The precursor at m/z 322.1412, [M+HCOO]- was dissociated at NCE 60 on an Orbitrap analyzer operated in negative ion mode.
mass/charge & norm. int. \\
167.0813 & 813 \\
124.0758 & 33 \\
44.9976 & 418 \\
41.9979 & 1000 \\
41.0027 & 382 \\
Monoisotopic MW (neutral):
277.1426
Formula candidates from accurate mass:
C14H19N3O3 (+1.3 ppm), C12H21F2N3S (+2.1 ppm), C11H20FN3O4 (-2.8 ppm), C9H20ClN7O (+4.4 ppm), C12H24NO4P (-4.7 ppm)
Chemical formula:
C14H19N3O3
Structural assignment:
NC(=O)C1(NC(=O)c2cc(C3CC3)no2)CCCCC1
